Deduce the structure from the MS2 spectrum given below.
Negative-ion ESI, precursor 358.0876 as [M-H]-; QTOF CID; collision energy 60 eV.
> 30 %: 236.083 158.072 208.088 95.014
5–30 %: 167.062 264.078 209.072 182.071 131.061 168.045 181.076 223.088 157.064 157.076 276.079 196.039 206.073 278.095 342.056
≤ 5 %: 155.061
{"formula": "C17H17N3O4S", "rdbe": "11", "name": "3,4-dimethoxy-N-[3-(1H-pyrazol-1-yl)phenyl]benzene-1-sulfonamide", "smiles": "COc1ccc(S(=O)(=O)Nc2cccc(-n3cccn3)c2)cc1OC"}
